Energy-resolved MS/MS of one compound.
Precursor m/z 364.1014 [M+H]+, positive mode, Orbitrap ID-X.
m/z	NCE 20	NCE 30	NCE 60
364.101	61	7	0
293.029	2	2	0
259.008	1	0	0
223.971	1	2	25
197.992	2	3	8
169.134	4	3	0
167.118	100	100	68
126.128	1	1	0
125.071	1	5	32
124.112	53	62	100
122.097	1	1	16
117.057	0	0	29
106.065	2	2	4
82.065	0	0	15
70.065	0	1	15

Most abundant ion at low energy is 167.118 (C9H15N2O+); at high energy it is 124.112 (C8H14N+).
1. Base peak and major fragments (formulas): 223.971 C9H7BrNO+, 167.118 C9H15N2O+, 125.071 C6H9N2O+, 124.112 C8H14N+, 122.097 C8H12N+, 117.057 C8H7N+, 82.065 C5H8N+, 70.065 C4H8N+
2. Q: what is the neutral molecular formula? C17H22BrN3O
3. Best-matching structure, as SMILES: CC1CN(C2CC2)CC1NC(=O)N1Cc2ccc(Br)cc2C1
